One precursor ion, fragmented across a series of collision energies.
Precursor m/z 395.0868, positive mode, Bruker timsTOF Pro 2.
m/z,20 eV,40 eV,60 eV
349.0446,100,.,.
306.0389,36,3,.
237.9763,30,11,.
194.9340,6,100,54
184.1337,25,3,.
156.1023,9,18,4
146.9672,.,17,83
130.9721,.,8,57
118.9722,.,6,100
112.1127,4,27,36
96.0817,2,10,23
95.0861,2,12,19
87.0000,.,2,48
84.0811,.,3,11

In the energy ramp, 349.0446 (C13H18ClN2O3S2+) starts as the base peak and 118.9722 (C4H4ClS+) ends as it.
{"adduct": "[M+H]+", "fragments": "349.0446 C13H18ClN2O3S2+, 306.0389 C12H17ClNO2S2+, 237.9763 C7H9ClNO2S2+, 194.9340 C5H4ClO2S2+, 184.1337 C10H18NO2+, 156.1023 C8H14NO2+, 130.9721 C5H4ClS+, 118.9722 C4H4ClS+", "formula": "C15H23ClN2O4S2", "smiles": "CCOC(=O)N1CCC(C(C)NS(=O)(=O)c2cc(C)c(Cl)s2)CC1"}
